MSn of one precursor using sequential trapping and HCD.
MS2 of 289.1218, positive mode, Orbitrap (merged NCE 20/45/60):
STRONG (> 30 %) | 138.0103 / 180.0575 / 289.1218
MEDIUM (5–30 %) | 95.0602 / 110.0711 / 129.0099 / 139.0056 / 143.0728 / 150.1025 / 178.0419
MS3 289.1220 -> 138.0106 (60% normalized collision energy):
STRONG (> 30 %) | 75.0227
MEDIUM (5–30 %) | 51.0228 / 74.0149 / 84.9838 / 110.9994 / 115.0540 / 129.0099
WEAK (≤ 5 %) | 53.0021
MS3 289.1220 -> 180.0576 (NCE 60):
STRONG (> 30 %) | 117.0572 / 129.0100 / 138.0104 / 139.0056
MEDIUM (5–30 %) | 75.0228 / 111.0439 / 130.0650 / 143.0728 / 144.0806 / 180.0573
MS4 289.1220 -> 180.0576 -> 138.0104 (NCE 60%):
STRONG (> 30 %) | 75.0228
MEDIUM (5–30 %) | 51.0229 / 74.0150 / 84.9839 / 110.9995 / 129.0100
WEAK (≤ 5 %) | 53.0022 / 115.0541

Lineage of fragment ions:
C15H18ClN4+ -(C8H13N3)-> C7H5ClN+
C15H18ClN4+ -(C5H7N3)-> C10H11ClN+ -(C3H6)-> C7H5ClN+
Q: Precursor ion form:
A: [M+H]+
Q: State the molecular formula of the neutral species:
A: C15H17ClN4
Q: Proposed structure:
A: Cc1nccc(NC2CCN(c3ccc(Cl)cc3)C2)n1
